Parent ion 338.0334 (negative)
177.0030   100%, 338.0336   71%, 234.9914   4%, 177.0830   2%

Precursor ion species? [M-H]-
Which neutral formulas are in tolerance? C15H12ClF2N3S (-0.5 ppm), C9H20Cl2FN3OS2 (-0.6 ppm), C13H8F3N5OS (+1.5 ppm), C8H16Cl2FN3O6 (+1.9 ppm), C9H13F4NO6S (+2.1 ppm); 104 CHNOPSFCl formulas within 10 ppm
Which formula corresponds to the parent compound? C13H8F3N5OS
In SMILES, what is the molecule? s1c(C(=O)Nc2nnc(C(F)(F)F)[nH]2)cnc1-c1ccccc1
Give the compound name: 2-phenyl-N-[5-(trifluoromethyl)-4H-1,2,4-triazol-3-yl]-1,3-thiazole-5-carboxamide
Which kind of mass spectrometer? Bruker timsTOF Pro 2
Which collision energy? 20 eV
Collision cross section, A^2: 171.3
